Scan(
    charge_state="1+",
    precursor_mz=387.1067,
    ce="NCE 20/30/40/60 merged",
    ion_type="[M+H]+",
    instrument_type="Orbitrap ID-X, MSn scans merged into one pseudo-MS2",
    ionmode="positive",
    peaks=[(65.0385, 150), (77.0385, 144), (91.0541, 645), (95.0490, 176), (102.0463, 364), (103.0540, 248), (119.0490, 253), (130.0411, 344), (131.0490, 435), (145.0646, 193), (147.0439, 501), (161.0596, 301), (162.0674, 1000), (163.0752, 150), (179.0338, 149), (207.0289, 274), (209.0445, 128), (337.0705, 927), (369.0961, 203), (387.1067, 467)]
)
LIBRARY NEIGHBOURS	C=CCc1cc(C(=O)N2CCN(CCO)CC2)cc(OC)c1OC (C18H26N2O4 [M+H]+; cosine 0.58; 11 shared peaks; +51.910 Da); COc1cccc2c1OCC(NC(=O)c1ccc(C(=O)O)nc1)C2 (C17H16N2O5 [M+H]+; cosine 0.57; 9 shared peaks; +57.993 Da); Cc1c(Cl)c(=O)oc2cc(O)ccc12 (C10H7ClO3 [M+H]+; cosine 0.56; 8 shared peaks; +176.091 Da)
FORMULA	C20H18O8
PRECURSOR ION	C20H19O8+
FRAGMENTS	337.0705 C19H13O6+; 162.0674 C10H10O2+; 161.0596 C10H9O2+; 147.0439 C9H7O2+; 131.0490 C9H7O+; 130.0411 C9H6O+; 102.0463 C8H6+; 91.0541 C7H7+
CLASS	Lignans, neolignans and related compounds / Coumarinolignans
SMILES	COc1cc(C2Oc3c(OC)cc4ccc(=O)oc4c3OC2CO)ccc1O
NAME	Cleomiscosin A
REPORTED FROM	Hibiscus taiwanensis, Brucea javanica, Jatropha multifida, among others
